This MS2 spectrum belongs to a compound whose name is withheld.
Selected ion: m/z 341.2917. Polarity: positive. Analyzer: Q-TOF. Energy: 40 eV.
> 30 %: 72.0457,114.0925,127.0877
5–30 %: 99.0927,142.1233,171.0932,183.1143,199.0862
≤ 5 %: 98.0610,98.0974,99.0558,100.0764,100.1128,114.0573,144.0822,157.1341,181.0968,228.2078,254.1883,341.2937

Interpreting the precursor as [M+H]+ gives M = 341.2917 - 1.0073, i.e. 340.2844 Da.
Q: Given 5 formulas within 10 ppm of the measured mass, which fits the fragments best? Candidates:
C18H36N4O2 +1.8 ppm, 90%
C11H33FN10O +6.3 ppm, 2%
C13H34F2N8 -8.9 ppm, 1%
C16H35F3N4 +8.9 ppm, 1%
C14H32N10 +9.6 ppm, 12%
m/z 127.0877 is explained by C18H36N4O2 as C6H11N2O+; no subformula of C14H32N10 matches it.
Taking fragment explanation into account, C18H36N4O2 ranks highest (+1.8 ppm; RDBE 3).
Formulas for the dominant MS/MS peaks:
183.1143 C9H15N2O2+, loss of C9H22N2
142.1233 C8H16NO+, loss of C10H21N3O
127.0877 C6H11N2O+, loss of C12H26N2O
114.0925 C6H12NO+, loss of C12H25N3O
100.1128 C6H14N+, loss of C12H23N3O2
99.0927 C5H11N2+, loss of C13H26N2O2
72.0457 C3H6NO+, loss of C15H31N3O
So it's CCN(C(=O)N1CCN(CC2CN(C(C)C)CCO2)CC1)C(C)C, which fits C18H36N4O2.
